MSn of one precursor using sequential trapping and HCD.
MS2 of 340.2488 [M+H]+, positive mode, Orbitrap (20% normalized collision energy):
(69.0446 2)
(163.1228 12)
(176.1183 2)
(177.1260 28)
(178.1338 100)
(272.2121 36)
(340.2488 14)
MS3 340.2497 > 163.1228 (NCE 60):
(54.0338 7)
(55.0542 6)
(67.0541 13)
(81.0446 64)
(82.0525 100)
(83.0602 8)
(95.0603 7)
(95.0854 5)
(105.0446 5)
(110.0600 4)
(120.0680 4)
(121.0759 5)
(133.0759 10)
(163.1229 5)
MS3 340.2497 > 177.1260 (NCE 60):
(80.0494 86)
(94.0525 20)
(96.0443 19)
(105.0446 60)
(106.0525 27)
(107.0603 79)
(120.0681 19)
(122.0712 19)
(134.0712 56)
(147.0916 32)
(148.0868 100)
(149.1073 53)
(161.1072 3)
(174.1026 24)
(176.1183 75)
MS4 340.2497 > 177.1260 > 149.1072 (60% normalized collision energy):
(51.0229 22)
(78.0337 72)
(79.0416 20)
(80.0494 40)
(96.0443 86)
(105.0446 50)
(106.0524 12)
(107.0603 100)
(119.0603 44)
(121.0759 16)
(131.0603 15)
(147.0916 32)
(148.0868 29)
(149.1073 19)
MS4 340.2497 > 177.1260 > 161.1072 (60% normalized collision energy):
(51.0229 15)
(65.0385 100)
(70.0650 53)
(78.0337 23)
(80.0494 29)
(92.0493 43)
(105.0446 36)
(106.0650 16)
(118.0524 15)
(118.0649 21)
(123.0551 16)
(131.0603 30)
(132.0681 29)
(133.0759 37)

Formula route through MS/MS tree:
C20H30N5+ -(C10H15N3)-> C10H15N2+
C20H30N5+ -(C10H15N2)-> C10H15N3+ -(CH2N)-> C9H13N2+
C20H30N5+ -(C10H15N2)-> C10H15N3+ -(H2N)-> C10H13N2+
FORMULA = C20H29N5
SMILES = c1cc(CNC(c2ncc[nH]2)C2CCCCC2)cc(N2CCCC2)n1
